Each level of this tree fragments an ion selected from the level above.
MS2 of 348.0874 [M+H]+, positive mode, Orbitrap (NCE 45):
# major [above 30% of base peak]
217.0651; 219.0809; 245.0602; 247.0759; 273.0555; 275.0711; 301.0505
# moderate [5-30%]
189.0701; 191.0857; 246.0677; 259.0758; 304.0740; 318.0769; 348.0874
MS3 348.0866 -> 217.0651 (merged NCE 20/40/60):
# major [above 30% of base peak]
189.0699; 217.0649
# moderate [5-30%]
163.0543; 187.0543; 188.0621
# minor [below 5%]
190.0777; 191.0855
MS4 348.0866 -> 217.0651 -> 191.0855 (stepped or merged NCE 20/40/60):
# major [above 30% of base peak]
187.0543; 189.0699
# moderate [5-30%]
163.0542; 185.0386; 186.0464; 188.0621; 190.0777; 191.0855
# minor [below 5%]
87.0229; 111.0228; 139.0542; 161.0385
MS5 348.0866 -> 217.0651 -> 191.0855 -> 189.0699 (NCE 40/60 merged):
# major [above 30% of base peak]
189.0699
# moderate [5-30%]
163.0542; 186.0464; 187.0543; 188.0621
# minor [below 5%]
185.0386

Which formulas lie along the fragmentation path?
C20H14NO5+ -(C4H5NO4)-> C16H9O+
FORMULA	C20H13NO5
SMILES	O=C1NCc2c1cc1ccc3c(c1c2-c1ccc2c(c1)OCO2)OCO3
NAME	Helioxanthin derivative 5-4-2
